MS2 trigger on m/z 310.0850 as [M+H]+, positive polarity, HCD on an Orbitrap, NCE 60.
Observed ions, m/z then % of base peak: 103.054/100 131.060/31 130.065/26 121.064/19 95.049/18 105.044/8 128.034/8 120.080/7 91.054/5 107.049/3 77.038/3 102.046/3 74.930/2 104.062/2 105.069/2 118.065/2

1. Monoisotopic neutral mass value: 309.0783
2. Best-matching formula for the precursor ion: C13H16N3O4S+
3. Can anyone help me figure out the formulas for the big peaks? 130.065 C9H8N+, 105.044 C6H5N2+, 103.054 C8H7+
4. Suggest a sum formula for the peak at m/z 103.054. C8H7+
5. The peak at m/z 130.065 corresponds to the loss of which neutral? C4H8N2O4S
6. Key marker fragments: 91.054 = benzyl/tropylium; 77.038 = phenyl
7. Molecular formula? C13H15N3O4S
8. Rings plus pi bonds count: 8
9. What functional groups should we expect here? amide, sulfonamide, benzene ring
10. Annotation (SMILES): Cc1cc(C(=O)NCCc2ccc(S(N)(=O)=O)cc2)no1
